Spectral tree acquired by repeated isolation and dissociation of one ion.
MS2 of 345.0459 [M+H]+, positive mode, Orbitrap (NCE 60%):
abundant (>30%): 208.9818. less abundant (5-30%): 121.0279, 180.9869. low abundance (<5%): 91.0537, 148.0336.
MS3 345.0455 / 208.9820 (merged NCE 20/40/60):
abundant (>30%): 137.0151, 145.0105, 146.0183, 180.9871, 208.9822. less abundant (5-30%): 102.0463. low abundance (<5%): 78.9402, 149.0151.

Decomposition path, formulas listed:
C17H14ClN2O2S+, minus C7H8N2O gives C10H6ClOS+
Question: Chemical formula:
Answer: C17H13ClN2O2S
Question: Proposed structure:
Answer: Cc1ccc2c(Cl)c(C(=O)Nc3ccc(C(N)=O)cc3)sc2c1
Question: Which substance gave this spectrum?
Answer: N-(4-carbamoylphenyl)-3-chloro-6-methyl-1-benzothiophene-2-carboxamide
